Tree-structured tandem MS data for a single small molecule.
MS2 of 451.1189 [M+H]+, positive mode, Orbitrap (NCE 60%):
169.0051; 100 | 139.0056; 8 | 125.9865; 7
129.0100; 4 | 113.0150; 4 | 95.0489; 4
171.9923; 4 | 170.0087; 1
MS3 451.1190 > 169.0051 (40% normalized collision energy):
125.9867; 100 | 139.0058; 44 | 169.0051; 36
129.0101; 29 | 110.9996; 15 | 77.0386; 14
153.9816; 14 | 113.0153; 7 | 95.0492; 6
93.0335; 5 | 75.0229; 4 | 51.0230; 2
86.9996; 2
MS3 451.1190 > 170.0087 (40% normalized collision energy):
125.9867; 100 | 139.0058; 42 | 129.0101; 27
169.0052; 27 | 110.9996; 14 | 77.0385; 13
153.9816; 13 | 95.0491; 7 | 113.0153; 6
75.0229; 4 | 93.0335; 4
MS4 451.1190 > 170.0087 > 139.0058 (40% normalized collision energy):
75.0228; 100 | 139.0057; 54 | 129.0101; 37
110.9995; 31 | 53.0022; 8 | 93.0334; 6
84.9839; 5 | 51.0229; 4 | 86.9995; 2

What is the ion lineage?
C22H25Cl2N2O4+ -(C14H19ClN2O2)-> C8H6ClO2+
Neutral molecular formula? C22H24Cl2N2O4
Please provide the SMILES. COc1ccc(Cl)cc1C(=O)N1CC(C)N(C(=O)c2cc(Cl)ccc2OC)CC1C
